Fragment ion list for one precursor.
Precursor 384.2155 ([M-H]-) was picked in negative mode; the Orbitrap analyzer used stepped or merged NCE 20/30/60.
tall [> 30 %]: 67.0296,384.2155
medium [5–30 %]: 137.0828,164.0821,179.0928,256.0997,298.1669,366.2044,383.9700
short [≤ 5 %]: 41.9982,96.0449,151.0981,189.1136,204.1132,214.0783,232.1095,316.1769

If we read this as [M-H]-, the neutral should be 384.2155 + 1.0073 = 385.2228 Da.
Against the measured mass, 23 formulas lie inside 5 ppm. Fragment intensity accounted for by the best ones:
C19H27N7O2 +0.4 ppm, 93%
C16H28FN7O3 -2.6 ppm, 87%
C17H32N5O3P -3.9 ppm, 87%
Formula C19H27N7O2 matches the most product ion signal (+0.4 ppm, 10 rings plus double bonds).
Assign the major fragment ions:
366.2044 C19H24N7O-, loss of water (H2O)
316.1769 C16H22N5O2-, loss of C3H4N2
298.1669 C16H20N5O-, loss of C3H6N2O
204.1132 C11H14N3O-, loss of C8H12N4O
179.0928 C8H11N4O-, loss of C11H15N3O
164.0821 C8H10N3O-, loss of C11H16N4O
137.0828 C6H9N4-, loss of C13H17N3O2
96.0449 C5H6NO-, loss of C14H20N6O
67.0296 C3H3N2-, loss of C16H23N5O2
Bond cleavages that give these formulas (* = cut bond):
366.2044 *C1CC(CNC(=O)C2CC(n3ccnc3)C2)N(c2cc(N(C)C)ncn2)C1
316.1769 *C1CC(C(=O)NCC2CC(O)CN2c2cc(N(C)C)ncn2)C1
298.1669 *C1CC(C(=O)NCC2CC(*)CN2c2cc(N(C)C)ncn2)C1
204.1132 *CC(*)CNC(=O)C1CC(n2ccnc2)C1
Everything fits CN(C)c1cc(N2CC(O)CC2CNC(=O)C2CC(n3ccnc3)C2)ncn1, a C19H27N7O2 molecule.
